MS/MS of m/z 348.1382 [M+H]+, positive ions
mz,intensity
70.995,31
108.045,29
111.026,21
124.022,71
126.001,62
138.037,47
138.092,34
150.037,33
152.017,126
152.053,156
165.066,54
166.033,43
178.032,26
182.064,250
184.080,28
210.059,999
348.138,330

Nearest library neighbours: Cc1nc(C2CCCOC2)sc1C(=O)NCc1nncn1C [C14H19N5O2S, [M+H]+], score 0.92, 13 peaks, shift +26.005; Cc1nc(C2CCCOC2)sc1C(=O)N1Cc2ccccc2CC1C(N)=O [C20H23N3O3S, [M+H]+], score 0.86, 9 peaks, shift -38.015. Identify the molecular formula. C17H21N3O3S. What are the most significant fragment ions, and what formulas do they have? 210.059 C10H12NO2S+, 182.064 C9H12NOS+, 165.066 C8H9N2O2+, 152.053 C8H10NS+, 152.017 C7H6NOS+, 138.037 C7H8NS+, 126.001 C5H4NOS+, 124.022 C6H6NS+. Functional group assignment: amide, pyridine, thiazole. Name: N,4-dimethyl-2-(oxan-3-yl)-N-[(6-oxo-1,6-dihydropyridin-2-yl)methyl]-1,3-thiazole-5-carboxamide. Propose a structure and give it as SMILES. C1COCC(c2nc(C)c(C(=O)N(C)Cc3cccc(=O)[nH]3)s2)C1. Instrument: Bruker timsTOF Pro 2. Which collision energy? 20/40/60 eV combined. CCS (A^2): 188.0.
